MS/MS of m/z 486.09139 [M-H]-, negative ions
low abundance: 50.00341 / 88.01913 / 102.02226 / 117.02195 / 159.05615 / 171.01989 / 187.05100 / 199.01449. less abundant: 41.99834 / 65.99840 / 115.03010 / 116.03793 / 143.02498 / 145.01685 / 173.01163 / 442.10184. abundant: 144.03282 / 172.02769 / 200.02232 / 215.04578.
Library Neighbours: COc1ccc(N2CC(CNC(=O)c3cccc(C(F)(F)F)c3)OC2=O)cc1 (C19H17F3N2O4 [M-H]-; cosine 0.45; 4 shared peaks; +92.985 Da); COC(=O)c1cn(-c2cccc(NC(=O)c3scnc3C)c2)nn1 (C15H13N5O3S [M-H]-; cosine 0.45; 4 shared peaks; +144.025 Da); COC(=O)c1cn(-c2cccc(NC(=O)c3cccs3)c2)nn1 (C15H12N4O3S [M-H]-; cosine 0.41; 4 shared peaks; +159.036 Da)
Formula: C23H16F3N3O6
Name: Fulacimstat
Smiles: Cn1c(=O)oc2cc(-n3cc(C(=O)O)c(=O)n(C4CCc5c4cccc5C(F)(F)F)c3=O)ccc21
Instrument: Orbitrap ID-X, MSn scans merged into one pseudo-MS2
Collision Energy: merged NCE 15/20/40/60
